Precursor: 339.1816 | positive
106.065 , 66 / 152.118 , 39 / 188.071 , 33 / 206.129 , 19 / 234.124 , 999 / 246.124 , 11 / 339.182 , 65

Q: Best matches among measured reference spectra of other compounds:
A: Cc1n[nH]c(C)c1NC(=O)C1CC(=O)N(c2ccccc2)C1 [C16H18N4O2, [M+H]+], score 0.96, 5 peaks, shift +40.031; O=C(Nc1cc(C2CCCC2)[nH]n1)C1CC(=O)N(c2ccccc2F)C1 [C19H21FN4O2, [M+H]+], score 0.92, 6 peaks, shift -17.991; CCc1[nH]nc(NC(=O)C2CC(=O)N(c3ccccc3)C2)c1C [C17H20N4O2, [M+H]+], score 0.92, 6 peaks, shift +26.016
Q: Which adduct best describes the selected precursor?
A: [M+H]+
Q: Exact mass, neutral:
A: 338.1743
Q: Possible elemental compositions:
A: C19H22N4O2 (+0.1 ppm), C15H27FO7 (+0.7 ppm), C12H22N10S (-1.9 ppm), C16H23FN4O3 (-3.2 ppm); 20 CHNOPSFCl formulas within 5 ppm
Q: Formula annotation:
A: C19H22N4O2
Q: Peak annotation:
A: 234.124 C12H16N3O2+; 188.071 C11H10NO2+; 152.118 C8H14N3+; 106.065 C7H8N+
Q: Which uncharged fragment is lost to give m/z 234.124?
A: C7H7N
Q: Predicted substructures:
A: amide; lactam; benzene ring; pyrazole
Q: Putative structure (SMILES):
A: O=C(Nc1cc(C2CCCC2)[nH]n1)C1CC(=O)N(c2ccccc2)C1
Q: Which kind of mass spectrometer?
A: Orbitrap ID-X
Q: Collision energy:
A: NCE 20
